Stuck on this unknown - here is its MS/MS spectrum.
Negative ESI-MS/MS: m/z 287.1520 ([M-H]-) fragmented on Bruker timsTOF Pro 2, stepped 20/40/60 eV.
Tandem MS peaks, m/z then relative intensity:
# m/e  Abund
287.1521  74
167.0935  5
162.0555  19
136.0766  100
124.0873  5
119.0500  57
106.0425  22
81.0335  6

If [M-H]- is correct, the neutral compound is 287.1520 + 1.0073 = 288.1593 Da.
Mass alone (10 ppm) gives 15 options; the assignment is C15H20N4O2, error +2.3 ppm, RDBE 8.
Observed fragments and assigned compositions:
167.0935 C7H11N4O-, loss of C8H8O
162.0555 C9H8NO2-, loss of C6H11N3
136.0766 C8H10NO-, loss of C7H9N3O
124.0873 C6H10N3-, loss of C9H9NO2
119.0500 C8H7O-, loss of C7H12N4O
106.0425 C5H4N3-, loss of C10H15NO2
Annotation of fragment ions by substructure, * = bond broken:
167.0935 *NC(=O)Nc1cnn(C(C)C)c1
162.0555 *C(=O)NCCc1ccc(O)cc1
136.0766 *NCCc1ccc(O)cc1
124.0873 *Nc1cnn(C(C)C)c1
The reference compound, CC(C)n1cc(NC(=O)NCCc2ccc(O)cc2)cn1, has the formula C15H20N4O2.
